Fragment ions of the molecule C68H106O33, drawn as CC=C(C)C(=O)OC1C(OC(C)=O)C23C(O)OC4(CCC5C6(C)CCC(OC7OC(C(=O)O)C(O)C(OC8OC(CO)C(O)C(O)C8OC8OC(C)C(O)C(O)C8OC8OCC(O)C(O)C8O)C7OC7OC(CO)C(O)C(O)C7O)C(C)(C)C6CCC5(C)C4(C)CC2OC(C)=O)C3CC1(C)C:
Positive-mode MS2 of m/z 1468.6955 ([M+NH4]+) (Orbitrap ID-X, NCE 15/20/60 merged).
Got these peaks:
intense (>30%): 339.0924, 163.0599 [C6H11O5+], 309.1185 [C12H21O9+]. moderate (5-30%): 321.0823, 145.0495 [C6H9O4+], 191.1791, 127.0394 [C6H7O3+], 147.0657 [C6H11O4+], 85.0281 [C4H5O2+].
